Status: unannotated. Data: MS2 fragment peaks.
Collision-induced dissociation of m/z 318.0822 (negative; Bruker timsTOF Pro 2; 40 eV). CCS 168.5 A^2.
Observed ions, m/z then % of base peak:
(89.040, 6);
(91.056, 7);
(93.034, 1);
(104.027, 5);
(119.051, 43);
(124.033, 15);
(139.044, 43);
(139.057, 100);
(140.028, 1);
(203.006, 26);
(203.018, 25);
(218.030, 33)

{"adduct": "[M-H]-", "formula": "C13H18FNO5S", "groups": "carboxylic acid; methoxy; sulfonamide; benzene ring; aryl fluoride", "smiles": "COc1ccc(S(=O)(=O)NC(C(=O)O)C(C)C)c(C)c1F"}
